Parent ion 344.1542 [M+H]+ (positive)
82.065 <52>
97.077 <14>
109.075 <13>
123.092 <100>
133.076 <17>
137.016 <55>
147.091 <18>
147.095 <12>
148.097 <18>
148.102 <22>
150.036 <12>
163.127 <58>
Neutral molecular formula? C17H21N5OS. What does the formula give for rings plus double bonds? 10. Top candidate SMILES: Cc1nn(C)c(C)c1C1CCCN1Cc1nc(-c2ccsc2)no1. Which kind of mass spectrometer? Bruker timsTOF Pro 2. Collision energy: 60 eV. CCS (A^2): 170.9.
